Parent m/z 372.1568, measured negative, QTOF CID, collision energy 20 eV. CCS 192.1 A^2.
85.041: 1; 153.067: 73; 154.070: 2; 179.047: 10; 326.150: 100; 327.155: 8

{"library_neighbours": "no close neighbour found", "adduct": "[M+HCOO]-", "formula": "C18H21N3O3", "fragments": "326.150 C18H20N3O3-, 179.047 C8H7N2O3-, 153.067 C7H9N2O2-", "smiles": "O=C(NCCNC(=O)c1ccco1)NCC1CC1c1ccccc1", "name": "N-[2-({[(2-phenylcyclopropyl)methyl]carbamoyl}amino)ethyl]furan-2-carboxamide"}
